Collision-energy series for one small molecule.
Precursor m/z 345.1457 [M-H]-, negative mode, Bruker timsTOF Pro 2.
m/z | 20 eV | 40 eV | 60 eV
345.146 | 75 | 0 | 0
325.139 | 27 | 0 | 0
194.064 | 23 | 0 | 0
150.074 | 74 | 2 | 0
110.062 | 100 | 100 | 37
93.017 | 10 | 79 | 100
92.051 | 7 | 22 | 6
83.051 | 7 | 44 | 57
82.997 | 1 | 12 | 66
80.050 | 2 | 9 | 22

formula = C16H24F2N2O2S
smiles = C(F)(F)C1(C)CN(C(=O)NC(CC(C)C)c2cccs2)CCO1
